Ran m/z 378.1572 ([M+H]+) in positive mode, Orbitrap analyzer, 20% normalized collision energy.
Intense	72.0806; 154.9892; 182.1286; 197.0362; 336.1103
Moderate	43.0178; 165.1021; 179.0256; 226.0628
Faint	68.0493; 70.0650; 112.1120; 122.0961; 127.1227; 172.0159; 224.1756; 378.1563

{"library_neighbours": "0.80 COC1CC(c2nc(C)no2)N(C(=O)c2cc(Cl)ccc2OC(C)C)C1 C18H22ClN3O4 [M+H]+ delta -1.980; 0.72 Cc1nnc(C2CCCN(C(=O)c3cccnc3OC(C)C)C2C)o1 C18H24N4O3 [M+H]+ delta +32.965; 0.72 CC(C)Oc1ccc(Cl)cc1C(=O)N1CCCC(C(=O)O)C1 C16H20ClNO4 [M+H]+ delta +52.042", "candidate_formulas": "C19H24ClN3O3 (-1.8 ppm), C10H17F6N9 (-3.1 ppm), C13H27F3N3O2PS (-3.8 ppm); 47 CHNOPSFCl formulas within 5 ppm", "formula": "C19H24ClN3O3", "smiles": "CC(C)Oc1ccc(Cl)cc1C(=O)NC(c1nc(C2CC2)no1)C(C)C"}
